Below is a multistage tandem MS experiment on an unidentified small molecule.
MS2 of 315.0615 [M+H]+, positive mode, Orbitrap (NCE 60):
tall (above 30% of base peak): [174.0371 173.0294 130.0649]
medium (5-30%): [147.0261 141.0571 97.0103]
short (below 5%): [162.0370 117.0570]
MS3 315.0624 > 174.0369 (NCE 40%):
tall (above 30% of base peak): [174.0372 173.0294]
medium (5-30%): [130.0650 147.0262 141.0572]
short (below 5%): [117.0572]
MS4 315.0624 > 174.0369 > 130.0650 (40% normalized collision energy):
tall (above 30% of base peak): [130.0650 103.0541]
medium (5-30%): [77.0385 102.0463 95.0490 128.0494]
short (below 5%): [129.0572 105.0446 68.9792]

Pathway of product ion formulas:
C16H15N2OS2+ -(C6H7NOS)-> C10H8NS+ -(CS)-> C9H8N+
Chemical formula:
C16H14N2OS2
SMILES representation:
O=C(Cc1cccs1)NCc1cccnc1-c1ccsc1
